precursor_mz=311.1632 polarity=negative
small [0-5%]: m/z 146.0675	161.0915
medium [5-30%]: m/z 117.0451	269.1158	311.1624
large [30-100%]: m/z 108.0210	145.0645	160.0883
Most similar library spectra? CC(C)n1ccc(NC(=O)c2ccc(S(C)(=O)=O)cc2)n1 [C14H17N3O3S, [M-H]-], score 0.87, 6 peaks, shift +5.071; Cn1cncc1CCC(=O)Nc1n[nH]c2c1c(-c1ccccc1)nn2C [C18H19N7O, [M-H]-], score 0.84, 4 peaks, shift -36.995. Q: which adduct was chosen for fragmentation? [M-H]-. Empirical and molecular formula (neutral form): C16H20N6O. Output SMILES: Cc1cc(C(=O)Nc2ccnn2C(C)C)c2c(C)nn(C)c2n1. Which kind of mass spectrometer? Bruker timsTOF Pro 2. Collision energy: 40 eV. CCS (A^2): 180.5.
